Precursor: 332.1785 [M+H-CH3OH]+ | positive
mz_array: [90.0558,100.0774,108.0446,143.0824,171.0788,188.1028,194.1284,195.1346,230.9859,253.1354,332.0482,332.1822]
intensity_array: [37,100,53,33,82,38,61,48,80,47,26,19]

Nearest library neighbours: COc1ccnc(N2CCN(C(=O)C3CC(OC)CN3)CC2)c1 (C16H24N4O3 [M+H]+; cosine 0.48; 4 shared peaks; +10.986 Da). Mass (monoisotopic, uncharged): 363.1970. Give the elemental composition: C16H27F2N3O4. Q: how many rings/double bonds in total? 4. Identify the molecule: N4-{[4-(difluoromethyl)-1-methoxycyclohexyl]methyl}-6-methylmorpholine-2,4-dicarboxamide. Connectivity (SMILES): C(F)(F)C1CCC(CNC(=O)N2CC(C)OC(C(N)=O)C2)(OC)CC1. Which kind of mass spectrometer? Bruker timsTOF Pro 2. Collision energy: 20/40 eV combined. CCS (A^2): 172.8.
